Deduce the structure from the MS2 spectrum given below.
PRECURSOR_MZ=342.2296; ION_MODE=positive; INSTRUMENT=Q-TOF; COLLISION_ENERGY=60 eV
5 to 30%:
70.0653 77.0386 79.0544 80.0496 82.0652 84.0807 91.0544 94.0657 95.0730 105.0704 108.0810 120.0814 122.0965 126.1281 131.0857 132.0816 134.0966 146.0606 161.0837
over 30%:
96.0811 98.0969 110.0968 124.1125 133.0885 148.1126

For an [M+H]+ ion, the uncharged species has mass 342.2296 - 1.0073 = 341.2223 Da.
Formula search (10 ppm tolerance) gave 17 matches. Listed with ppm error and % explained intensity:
C16H28FN5O2 -1.1 ppm, 99%
C19H27N5O +2.2 ppm, 100%
C17H32N3O2P -2.6 ppm, 99%
Candidate C19H27N5O preferred (+2.2 ppm, RDBE 9); candidates such as C16H28FN5O2 achieve the same coverage only with more heteroatom kinds.
Proposed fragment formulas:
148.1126 C10H14N+, loss of C9H14N4O
133.0885 C9H11N+, loss of C10H17N4O
124.1125 C8H14N+, loss of C11H14N4O
110.0968 C7H12N+, loss of C12H16N4O
105.0704 C8H9+, loss of C11H19N5O
98.0969 C6H12N+, loss of C13H16N4O
96.0811 C6H10N+, loss of C13H18N4O
95.0730 C6H9N+, loss of C13H19N4O
82.0652 C5H8N+, loss of C14H20N4O
Product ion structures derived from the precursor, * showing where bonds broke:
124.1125 *CC1CCN(C(*)C)CC1
110.0968 *C1CCN(C(*)C)CC1
105.0704 *c1c(C)cccc1C
98.0969 *CC1CCN(*)CC1
The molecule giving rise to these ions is Cc1cccc(C)c1NC(=O)C(C)N1CCC(Cn2ccnn2)CC1 (C19H27N5O).
